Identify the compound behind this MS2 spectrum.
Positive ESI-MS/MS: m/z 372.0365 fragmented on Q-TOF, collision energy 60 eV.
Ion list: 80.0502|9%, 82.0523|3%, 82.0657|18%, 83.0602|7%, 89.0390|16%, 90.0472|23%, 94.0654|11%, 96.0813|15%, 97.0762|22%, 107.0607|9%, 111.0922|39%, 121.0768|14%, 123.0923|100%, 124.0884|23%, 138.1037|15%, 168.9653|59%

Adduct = [M+H]+
Formula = C14H18BrN3O2S
Smiles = Cc1nn(C)c(C)c1CNS(=O)(=O)c1cccc(Br)c1C
